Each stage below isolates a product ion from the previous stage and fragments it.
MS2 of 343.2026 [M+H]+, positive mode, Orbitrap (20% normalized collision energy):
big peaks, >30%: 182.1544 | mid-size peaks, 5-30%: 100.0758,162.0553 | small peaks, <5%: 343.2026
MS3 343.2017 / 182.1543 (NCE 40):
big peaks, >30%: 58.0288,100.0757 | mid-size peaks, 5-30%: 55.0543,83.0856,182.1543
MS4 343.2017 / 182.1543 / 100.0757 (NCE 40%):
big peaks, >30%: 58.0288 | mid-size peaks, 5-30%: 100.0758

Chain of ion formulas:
C20H27N2O3+, minus C9H7NO2 gives C11H20NO+, minus C6H10 gives C5H10NO+
formula	C20H26N2O3
smiles	CN(C(=O)CCCOc1ccc2[nH]c(=O)ccc2c1)C1CCCCC1
name	cilostamide
